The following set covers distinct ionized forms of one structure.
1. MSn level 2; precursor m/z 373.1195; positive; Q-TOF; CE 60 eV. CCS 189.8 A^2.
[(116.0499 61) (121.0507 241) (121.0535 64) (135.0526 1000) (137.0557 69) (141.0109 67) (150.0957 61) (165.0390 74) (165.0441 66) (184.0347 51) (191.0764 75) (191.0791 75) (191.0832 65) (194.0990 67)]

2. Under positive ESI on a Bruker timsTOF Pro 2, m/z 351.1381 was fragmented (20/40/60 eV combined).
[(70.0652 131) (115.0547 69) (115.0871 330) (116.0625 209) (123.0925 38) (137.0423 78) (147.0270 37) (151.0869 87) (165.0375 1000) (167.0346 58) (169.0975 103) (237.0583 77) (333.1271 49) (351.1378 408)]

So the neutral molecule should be 350.1303 from 373.1195 as [M+Na]+; 350.1308 from 351.1381 as [M+H]+.
- Molecular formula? C17H22N2O4S
- Label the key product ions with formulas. from the [M+H]+ precursor, 169.0975 C8H13N2O2+; 165.0375 C9H9OS+; 116.0625 C9H8+; 115.0871 C5H11N2O+; 70.0652 C4H8N+
- Give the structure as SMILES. O=C(CCS(=O)(=O)c1ccc2c(c1)CCC2)NC1CCCNC1=O
